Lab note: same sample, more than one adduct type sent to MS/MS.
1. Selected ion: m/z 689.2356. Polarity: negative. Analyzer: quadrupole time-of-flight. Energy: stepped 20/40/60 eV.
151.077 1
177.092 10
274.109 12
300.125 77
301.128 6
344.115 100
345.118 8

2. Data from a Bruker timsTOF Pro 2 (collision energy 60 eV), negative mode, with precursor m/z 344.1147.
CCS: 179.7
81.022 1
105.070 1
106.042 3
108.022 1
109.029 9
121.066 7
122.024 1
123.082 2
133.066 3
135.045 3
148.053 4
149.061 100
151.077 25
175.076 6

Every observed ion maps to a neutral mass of 345.1214 from 689.2356 as [2M-H]-; 345.1220 from 344.1147 as [M-H]-.
Formula	C18H19NO6
Fragments	from the [M-H]- precursor, 175.076 C11H11O2-, 151.077 C9H11O2-, 149.061 C9H9O2-, 121.066 C8H9O-, 109.029 C6H5O2-
Smiles	CC(C)(C(=O)NCc1ccc(C(=O)O)o1)c1ccc2c(c1)OCCO2
Name	5-{[2-(2,3-dihydro-1,4-benzodioxin-6-yl)-2-methylpropanamido]methyl}furan-2-carboxylic acid
